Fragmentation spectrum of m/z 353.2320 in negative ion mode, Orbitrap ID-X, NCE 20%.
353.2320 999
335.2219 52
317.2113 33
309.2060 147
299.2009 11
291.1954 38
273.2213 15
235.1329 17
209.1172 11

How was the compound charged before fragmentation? [M-H]-. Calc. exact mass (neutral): 354.2406. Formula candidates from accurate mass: C14H35N4O4P (-0.9 ppm), C16H30N6O3 (+3.8 ppm), C20H34O5 (-3.8 ppm), C16H30F4N4 (-3.9 ppm); 12 CHNOPSFCl formulas within 5 ppm. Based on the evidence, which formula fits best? C20H34O5. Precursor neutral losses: H2O (water) to 335.2219. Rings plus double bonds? 4. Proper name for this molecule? (Z)-7-[(1R,3R,5S)-3,5-dihydroxy-2-[(E,3S)-3-hydroxyoct-1-enyl]cyclopentyl]hept-5-enoic acid. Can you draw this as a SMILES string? CCCCCC(O)C=CC1C(O)CC(O)C1CC=CCCCC(=O)O. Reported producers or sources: Larix sibirica, Homo sapiens, Allium sativum, Allium cepa, among others.
